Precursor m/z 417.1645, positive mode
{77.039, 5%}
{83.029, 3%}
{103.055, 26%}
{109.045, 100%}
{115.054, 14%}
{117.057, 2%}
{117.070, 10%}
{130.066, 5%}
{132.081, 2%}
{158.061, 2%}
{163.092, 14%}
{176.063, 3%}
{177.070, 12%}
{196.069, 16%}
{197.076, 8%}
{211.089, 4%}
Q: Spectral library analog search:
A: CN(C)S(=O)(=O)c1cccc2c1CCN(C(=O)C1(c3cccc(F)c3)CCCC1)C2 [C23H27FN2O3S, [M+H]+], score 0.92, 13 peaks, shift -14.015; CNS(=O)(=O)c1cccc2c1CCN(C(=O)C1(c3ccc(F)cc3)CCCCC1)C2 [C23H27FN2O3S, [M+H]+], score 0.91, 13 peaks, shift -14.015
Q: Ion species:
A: [M+H]+
Q: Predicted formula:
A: C22H25FN2O3S
Q: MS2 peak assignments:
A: 176.063 C11H9FO+, 163.092 C11H12F+, 130.066 C9H8N+, 117.070 C9H9+, 115.054 C9H7+, 109.045 C7H6F+, 103.055 C8H7+, 77.039 C6H5+
Q: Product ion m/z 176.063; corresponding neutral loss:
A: C11H17N2O2S
Q: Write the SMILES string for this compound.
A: CNS(=O)(=O)c1cccc2c1CCN(C(=O)C1(c3ccccc3F)CCCC1)C2
Q: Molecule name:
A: 2-[1-(2-fluorophenyl)cyclopentanecarbonyl]-N-methyl-1,2,3,4-tetrahydroisoquinoline-5-sulfonamide
Q: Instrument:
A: Bruker timsTOF Pro 2
Q: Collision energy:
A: 60 eV
Q: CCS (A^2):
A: 192.1
